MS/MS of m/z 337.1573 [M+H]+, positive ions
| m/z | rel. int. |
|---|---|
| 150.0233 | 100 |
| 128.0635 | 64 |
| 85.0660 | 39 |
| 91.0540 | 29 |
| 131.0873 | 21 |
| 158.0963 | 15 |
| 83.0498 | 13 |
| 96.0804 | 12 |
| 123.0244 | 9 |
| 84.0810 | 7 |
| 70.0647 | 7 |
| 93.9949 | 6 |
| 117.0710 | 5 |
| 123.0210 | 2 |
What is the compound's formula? C17H24N2O3S
What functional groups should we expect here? sulfonamide, benzene ring
Candidate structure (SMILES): CN(C1CCOCC1)S(=O)(=O)N1CC=C(c2ccccc2)CC1
Identify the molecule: N-methyl-N-(oxan-4-yl)-4-phenyl-1,2,3,6-tetrahydropyridine-1-sulfonamide
MS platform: Bruker timsTOF Pro 2
Energy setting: 60 eV
Collision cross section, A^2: 253.7
